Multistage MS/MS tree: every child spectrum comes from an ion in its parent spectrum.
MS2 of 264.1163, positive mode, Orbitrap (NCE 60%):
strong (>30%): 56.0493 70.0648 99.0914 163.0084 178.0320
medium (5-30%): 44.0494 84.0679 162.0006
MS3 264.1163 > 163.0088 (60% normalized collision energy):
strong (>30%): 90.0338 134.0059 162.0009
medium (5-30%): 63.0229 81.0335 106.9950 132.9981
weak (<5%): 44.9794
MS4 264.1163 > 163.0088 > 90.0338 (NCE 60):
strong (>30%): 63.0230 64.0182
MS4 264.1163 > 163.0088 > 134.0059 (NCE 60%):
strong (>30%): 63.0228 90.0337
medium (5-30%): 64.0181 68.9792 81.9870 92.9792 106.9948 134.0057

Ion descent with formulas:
C13H18N3OS+ -(C5H13N2)-> C8H5NOS+ -(CHO)-> C7H4NS+
- How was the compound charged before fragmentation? [M+H]+
- Write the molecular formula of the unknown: C13H17N3OS
- Deduced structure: COc1ccc2nc(CN3CCNCC3)sc2c1
